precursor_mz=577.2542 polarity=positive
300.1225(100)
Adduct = [2M+Na]+
Formula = C15H19NO4
Instrument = Bruker timsTOF Pro 2
Collision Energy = stepped 20/40/60 eV
Ccs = 224.2
